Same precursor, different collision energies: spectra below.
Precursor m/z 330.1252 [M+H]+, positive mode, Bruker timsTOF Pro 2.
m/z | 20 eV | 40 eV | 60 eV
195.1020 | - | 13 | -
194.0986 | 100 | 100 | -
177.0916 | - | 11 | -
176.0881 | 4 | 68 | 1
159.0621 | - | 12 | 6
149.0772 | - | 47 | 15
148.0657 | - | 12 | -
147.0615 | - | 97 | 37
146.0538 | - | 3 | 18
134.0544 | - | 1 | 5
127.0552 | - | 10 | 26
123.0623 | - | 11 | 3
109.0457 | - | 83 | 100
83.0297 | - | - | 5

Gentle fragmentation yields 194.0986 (C11H13FNO+) as the main ion, while stronger fragmentation makes 109.0457 (C7H6F+) the main ion.
Question: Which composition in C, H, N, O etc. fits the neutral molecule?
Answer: C17H16FN3O3
Question: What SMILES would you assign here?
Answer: OC1CC(c2cccc(F)c2)N(Cc2nnc(-c3ccco3)o2)C1
